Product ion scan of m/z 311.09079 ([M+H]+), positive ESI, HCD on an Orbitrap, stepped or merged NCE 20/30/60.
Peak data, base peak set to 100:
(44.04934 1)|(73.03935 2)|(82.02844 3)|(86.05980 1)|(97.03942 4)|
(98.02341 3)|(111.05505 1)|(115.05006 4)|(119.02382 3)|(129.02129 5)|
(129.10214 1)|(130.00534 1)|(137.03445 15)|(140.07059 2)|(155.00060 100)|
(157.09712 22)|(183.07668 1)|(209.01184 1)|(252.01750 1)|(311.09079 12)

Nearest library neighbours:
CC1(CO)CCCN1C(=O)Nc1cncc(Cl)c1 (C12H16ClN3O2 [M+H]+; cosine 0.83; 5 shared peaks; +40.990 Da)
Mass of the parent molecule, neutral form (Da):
310.0833
Possible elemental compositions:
C13H15ClN4O3 (+0.8 ppm), C16H16F2O2S (-1.3 ppm), C13H23ClO2S2 (+2.3 ppm); 34 CHNOPSFCl formulas within 5 ppm
Q: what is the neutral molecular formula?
C13H15ClN4O3
Formula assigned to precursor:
C13H16ClN4O3+
Resolved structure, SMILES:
n1cc(Cl)cc(NC(=O)NC2CC(=O)N(C(C)C)C2=O)c1
